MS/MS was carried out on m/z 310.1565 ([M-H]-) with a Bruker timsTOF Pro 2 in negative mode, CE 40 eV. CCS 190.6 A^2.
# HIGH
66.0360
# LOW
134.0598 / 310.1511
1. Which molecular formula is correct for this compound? C18H21N3O2
2. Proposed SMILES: Cc1ccc(C(=O)N2CCC(NC(=O)c3cc[nH]c3)CC2)cc1
